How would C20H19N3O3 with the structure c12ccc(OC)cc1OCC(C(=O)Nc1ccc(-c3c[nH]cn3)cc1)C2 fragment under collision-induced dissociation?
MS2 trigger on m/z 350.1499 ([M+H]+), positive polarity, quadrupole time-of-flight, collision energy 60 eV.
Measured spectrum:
strong (>30%): 133.077 159.081 [C11H11O+] 160.088 [C9H10N3+] 214.098 [C12H12N3O+]
medium (5-30%): 106.066 [C7H8N+] 116.050 [C8H6N+] 132.069 137.060 [C8H9O2+] 143.062 [C9H7N2+] 158.072 [C9H8N3+] 161.080 172.088 [C10H10N3+]
